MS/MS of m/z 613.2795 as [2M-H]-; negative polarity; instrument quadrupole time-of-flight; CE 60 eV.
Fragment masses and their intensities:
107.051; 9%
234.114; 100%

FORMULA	C16H21NO5
GROUPS	carboxylic acid, amide, methoxy, benzene ring
SMILES	COc1cccc(C(=O)N(CCC(=O)O)C2CCOCC2)c1
